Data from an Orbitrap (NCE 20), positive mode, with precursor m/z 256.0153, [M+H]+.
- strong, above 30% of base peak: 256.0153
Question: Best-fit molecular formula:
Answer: C9H7Cl2N5
Question: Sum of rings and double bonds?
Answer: 8
